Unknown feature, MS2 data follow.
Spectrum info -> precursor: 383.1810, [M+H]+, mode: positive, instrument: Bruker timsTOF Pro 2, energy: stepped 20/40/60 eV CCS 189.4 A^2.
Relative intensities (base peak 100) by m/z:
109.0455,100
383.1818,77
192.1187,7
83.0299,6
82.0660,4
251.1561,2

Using [M+H]+, the arithmetic 383.1810 - 1.0073 gives 382.1737 Da for M.
86 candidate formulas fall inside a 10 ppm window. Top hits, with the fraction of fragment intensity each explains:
C19H25ClF2N4 +0.4 ppm, 100%
C14H22F4N6O2 -0.8 ppm, 100%
C19H27FN2O3S +2.8 ppm, 100%
NOTE: C19H27FN2O3S and C19H25ClF2N4 tie on coverage -> reporting C19H27FN2O3S (+2.8 ppm, RDBE 7)
Explained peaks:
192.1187 C12H15FN+, loss of C7H13NO3S
109.0455 C7H6F+, loss of C12H22N2O3S; fluorobenzyl
82.0660 C5H8N+, loss of C14H20FNO3S
This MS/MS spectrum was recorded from O=C(CS(=O)(=O)C1CCCC1)NC1CCN(Cc2ccc(F)cc2)CC1, which has the formula C19H27FN2O3S.
